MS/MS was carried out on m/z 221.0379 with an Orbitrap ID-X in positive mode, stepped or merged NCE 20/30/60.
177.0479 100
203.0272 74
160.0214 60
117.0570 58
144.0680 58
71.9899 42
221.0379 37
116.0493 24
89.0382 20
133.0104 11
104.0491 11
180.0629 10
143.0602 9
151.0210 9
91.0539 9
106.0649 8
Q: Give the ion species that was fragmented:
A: [M+H]+
Q: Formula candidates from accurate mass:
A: C10H8N2O2S (-0.1 ppm), C8H2F2N6 (-1.3 ppm), C9H10ClFO3 (+1.7 ppm), C6H11ClF2O4 (-3.5 ppm), C5H11F3N2S2 (-4.3 ppm); 11 CHNOPSFCl formulas within 5 ppm
Q: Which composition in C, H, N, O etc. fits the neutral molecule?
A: C10H8N2O2S
Q: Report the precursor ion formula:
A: C10H9N2O2S+
Q: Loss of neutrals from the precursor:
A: H2O (water) to 203.0272; CO2 (carbon dioxide) to 177.0479
Q: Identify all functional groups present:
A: carboxylic acid, benzene ring
Q: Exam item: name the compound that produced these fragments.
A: 4-amino-3-phenyl-1,2-thiazole-5-carboxylic acid
Q: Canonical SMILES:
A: C(=O)(O)c1snc(-c2ccccc2)c1N
